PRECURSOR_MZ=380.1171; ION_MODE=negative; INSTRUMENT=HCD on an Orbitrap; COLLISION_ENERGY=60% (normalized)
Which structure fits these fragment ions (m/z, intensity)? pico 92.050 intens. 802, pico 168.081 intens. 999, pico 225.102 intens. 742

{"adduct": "[M+Cl]-", "neutral_mass": "345.1477", "formula": "C21H19N3O2", "groups": "amide; urea; benzene ring", "smiles": "CN(C(=O)c1cccc(NC(=O)Nc2ccccc2)c1)c1ccccc1"}
